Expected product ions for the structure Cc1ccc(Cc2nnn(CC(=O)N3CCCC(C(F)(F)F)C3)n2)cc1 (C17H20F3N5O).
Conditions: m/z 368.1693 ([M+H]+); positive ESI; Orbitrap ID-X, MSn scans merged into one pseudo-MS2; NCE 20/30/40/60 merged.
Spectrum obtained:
+++ (over 30%): 152.0680,130.0650,103.0541
++ (5 to 30%): 95.0490,166.0837,194.0786,77.0385,56.0494,209.0896,97.0447,180.0630,117.0509
